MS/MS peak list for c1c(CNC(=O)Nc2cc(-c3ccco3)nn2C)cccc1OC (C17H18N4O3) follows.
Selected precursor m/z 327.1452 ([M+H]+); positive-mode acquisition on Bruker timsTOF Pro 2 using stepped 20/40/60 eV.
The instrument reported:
strong (over 30%):
190.062 [C9H8N3O2+] 164.083 [C8H10N3O+] 327.146 [C17H19N4O3+]
medium (5 to 30%):
119.061 [C7H7N2+] 162.067 [C8H8N3O+] 136.088 [C7H10N3+] 92.050 [C6H6N+] 121.065 [C8H9O+]
CCS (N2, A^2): 178.2
